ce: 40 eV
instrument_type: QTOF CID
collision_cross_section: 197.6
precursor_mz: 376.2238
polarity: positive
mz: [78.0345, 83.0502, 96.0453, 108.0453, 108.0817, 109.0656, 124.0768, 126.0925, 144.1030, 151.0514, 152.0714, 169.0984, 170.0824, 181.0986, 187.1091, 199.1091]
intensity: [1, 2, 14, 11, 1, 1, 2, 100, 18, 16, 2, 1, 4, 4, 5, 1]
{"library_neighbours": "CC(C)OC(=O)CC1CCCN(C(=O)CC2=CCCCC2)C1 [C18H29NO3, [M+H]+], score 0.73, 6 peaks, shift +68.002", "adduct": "[M+H]+", "candidate_formulas": "C20H29N3O4 (+1.9 ppm), C10H27F2N9O4 (+3.0 ppm), C23H31ClFN (+9.6 ppm); 40 CHNOPSFCl formulas within 10 ppm", "formula": "C20H29N3O4", "precursor_ion": "C20H30N3O4+", "fragments": "151.0514 C7H7N2O2+; 144.1030 C7H14NO2+; 126.0925 C7H12NO+", "groups": "carboxylic acid; urea; pyridine; piperidine", "smiles": "O=C(O)CC1CCCN(C(=O)NCc2ccc(OC3CCCCC3)nc2)C1"}
